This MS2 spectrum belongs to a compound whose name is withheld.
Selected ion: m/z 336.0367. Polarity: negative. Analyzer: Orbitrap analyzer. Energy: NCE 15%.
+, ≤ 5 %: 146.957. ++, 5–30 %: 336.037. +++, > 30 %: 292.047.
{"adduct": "[M-H]-", "precursor_ion": "C15H14NO4S2-", "formula": "C15H15NO4S2", "rdbe": "9", "smiles": "O=C(O)c1cc(S(=O)(=O)N(Cc2ccccc2)C2CC2)cs1"}
